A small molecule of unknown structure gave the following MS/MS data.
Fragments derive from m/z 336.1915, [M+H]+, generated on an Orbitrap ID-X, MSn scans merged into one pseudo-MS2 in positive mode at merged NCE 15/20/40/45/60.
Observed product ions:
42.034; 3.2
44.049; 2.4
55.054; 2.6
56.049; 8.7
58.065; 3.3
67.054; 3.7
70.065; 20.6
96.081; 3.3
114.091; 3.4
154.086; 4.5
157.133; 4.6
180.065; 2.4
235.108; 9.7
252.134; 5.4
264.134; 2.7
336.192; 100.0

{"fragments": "252.134 C12H18N3O3+, 235.108 C12H15N2O3+, 157.133 C8H17N2O+, 154.086 C8H12NO2+, 114.091 C6H12NO+, 70.065 C4H8N+, 67.054 C5H7+, 56.049 C3H6N+", "formula": "C17H25N3O4", "rdbe": "7", "smiles": "COc1cc(NC(=O)NC2CN(C3CCOCC3)C2)cc(OC)c1"}
